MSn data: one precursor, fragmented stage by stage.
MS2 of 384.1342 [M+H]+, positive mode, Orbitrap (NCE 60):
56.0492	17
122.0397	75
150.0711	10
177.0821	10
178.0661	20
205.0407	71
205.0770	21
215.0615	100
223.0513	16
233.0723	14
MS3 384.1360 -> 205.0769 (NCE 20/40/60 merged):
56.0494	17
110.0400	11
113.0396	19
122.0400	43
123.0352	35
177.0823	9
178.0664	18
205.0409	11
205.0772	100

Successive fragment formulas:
C20H19FN3O4+ -(C9H9NO3)-> C11H10FN2O+
1. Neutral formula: C20H18FN3O4
2. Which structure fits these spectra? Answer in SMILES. CCOc1cn(-c2ccc(F)cc2)nc1C(=O)Nc1ccc2c(c1)OCCO2
